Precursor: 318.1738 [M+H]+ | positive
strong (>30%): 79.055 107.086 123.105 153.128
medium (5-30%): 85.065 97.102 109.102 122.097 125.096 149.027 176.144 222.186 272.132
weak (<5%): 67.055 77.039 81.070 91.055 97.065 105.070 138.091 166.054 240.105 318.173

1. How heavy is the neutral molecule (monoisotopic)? 317.1661
2. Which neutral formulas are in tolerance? C13H21F2N5O2 (+0.6 ppm), C15H27NO4S (+1.4 ppm), C16H23N5S (-2.8 ppm), C15H28ClN3S (-8.6 ppm); 22 CHNOPSFCl formulas within 10 ppm
3. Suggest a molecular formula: C15H27NO4S
4. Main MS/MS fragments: 153.128 C10H17O+; 125.096 C8H13O+; 123.105 C8H13N+; 107.086 C8H11+; 79.055 C6H7+
5. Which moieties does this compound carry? methoxy; sulfonamide
6. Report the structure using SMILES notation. CCOC1CC(NS(=O)(=O)C2(COC)CC2)C12CCCC2
7. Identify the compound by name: N-{3-ethoxyspiro[3.4]octan-1-yl}-1-(methoxymethyl)cyclopropane-1-sulfonamide
8. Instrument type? Bruker timsTOF Pro 2
9. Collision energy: 20 eV
10. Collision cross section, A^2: 168.6
